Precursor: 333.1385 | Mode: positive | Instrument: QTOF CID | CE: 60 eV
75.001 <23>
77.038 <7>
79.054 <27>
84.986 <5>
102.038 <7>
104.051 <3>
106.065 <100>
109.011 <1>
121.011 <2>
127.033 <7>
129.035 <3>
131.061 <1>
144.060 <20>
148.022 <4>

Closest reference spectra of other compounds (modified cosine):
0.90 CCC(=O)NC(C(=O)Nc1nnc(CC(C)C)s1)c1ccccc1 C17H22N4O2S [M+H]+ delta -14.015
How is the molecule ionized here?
[M+H]+
Formulas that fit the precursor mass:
C17H26Cl2O2 (+0.7 ppm), C16H20N4O2S (+1.6 ppm), C19H22FO2P (-8.8 ppm), C13H16N8O3 (-10.0 ppm); 64 CHNOPSFCl formulas within 10 ppm
Give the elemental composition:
C16H20N4O2S
Do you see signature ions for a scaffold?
77.038 = phenyl
Annotation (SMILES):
CCC(=O)NC(C(=O)Nc1nnc(C(C)C)s1)c1ccccc1
